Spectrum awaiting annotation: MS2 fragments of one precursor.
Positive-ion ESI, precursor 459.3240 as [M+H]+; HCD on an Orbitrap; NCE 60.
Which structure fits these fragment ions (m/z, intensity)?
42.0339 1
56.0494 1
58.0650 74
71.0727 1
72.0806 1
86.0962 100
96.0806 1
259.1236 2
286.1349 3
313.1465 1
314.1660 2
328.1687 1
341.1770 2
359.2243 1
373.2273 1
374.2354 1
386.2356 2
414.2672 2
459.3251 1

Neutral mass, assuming [M+H]+: 459.3240 - 1.0073 = 458.3167 Da.
Considering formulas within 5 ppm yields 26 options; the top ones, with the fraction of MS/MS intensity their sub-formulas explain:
C16H42N8O7 -2.0 ppm, 44%
C28H38N6 +2.0 ppm, 47%
C22H45F3N2O2S +2.9 ppm, 45%
C20H42N8O2S +3.4 ppm, 46%
C28H38N6 was retained as the molecular formula: +2.0 ppm, RDBE 13, best fragment agreement.
Fragment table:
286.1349 C19H16N3+, loss of C9H23N3
86.0962 C5H12N+, loss of C23H27N5
58.0650 C3H8N+, loss of C25H31N5; dimethyliminium
The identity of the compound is Cc1cc(NCCCN(C)C)c2ccc3c(ccc4c(NCCCN(C)C)cc(C)nc43)c2n1, formula C28H38N6.
